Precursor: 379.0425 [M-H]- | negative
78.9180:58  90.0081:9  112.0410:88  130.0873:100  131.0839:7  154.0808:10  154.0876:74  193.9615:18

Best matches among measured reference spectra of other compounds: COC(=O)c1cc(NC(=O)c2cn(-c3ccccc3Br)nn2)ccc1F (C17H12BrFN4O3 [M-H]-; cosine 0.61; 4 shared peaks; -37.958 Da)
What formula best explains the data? C15H17BrN4O3
What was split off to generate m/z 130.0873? C9H4BrN3O
SMILES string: CC(C)N(CCC(=O)O)C(=O)c1cn(-c2ccccc2Br)nn1
Best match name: 3-{1-[1-(2-bromophenyl)-1H-1,2,3-triazol-4-yl]-N-(propan-2-yl)formamido}propanoic acid
MS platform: Bruker timsTOF Pro 2
Energy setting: 40 eV
Collision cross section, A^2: 189.0
